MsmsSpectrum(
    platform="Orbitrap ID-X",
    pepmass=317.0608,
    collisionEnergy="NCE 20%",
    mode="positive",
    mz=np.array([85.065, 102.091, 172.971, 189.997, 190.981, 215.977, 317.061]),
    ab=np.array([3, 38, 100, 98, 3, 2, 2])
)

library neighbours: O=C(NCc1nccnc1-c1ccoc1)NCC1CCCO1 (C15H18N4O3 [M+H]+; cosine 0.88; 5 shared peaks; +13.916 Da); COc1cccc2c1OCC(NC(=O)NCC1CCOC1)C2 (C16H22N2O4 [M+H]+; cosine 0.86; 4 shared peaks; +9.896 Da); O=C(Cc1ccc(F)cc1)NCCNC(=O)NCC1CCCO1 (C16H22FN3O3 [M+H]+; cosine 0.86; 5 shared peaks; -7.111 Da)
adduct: [M+H]+
formula: C11H17BrN4O2
smiles: Cn1cc(Br)c(CNC(=O)NC2CCCOC2)n1
